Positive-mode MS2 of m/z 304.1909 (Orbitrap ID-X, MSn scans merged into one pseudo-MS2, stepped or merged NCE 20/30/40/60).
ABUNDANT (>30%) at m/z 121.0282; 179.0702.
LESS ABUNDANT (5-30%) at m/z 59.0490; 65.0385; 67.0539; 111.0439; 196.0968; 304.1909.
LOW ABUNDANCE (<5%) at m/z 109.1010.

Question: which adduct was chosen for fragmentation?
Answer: [M+H]+
Question: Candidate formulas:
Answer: C18H25NO3 (+0.6 ppm), C16H27F2NS (+1.3 ppm), C11H25N7OS (-1.7 ppm), C15H26FNO4 (-3.2 ppm); 8 CHNOPSFCl formulas within 5 ppm
Question: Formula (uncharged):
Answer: C18H25NO3
Question: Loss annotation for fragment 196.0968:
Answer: C8H12
Question: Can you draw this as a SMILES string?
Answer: COCCOc1ccc(C(=O)NCCC2=CCCCC2)cc1
Question: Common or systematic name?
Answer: N-[2-(1-cyclohexen-1-yl)ethyl]-4-(2-methoxyethoxy)benzamide
